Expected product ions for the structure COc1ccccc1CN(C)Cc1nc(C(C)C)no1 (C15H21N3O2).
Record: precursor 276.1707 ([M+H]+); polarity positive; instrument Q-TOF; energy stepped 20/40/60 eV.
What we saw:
5 to 30%: m/z 65.039 [C5H5+], 93.070 [C7H9+], 164.108 [C10H14NO+]
over 30%: m/z 91.054 [C7H7+], 121.065 [C8H9O+]
